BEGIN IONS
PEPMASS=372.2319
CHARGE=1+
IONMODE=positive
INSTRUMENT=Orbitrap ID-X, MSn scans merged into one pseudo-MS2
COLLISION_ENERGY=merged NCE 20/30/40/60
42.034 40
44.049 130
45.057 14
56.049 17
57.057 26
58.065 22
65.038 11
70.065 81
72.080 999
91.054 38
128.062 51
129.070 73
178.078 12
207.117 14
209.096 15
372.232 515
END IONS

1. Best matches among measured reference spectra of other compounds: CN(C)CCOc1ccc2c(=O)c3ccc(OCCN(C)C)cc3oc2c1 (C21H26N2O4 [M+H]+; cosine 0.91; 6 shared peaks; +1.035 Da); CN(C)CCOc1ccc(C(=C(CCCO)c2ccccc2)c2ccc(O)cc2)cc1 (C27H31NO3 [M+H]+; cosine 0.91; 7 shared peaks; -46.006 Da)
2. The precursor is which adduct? [M+H]+
3. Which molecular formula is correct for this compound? C26H29NO
4. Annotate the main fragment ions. 129.070 C10H9+; 128.062 C10H8+; 91.054 C7H7+; 72.080 C4H10N+; 70.065 C4H8N+; 44.049 C2H6N+; 42.034 C2H4N+
5. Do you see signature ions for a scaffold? 58.065 = dimethyliminium
6. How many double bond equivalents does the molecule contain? 13
7. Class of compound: Phenylpropanoids and polyketides > Stilbenes
8. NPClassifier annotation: Shikimates and Phenylpropanoids / Flavonoids
9. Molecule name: tamoxifen
10. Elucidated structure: C(COc1ccc(C(=C(CC)c2ccccc2)c2ccccc2)cc1)N(C)C
